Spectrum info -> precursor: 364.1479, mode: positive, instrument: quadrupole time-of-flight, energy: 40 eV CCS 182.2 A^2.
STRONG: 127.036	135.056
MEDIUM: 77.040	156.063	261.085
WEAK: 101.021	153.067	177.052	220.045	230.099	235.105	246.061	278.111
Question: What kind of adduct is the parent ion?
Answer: [M+H]+
Question: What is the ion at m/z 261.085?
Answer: C14H11F2N2O+
Question: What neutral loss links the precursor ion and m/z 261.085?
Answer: C4H9NO2
Question: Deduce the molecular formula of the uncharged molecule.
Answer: C18H19F2N3O3
Question: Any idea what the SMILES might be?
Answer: COC(=O)CCN(Cc1cccc(F)c1F)C(=O)c1cc(C2CC2)[nH]n1
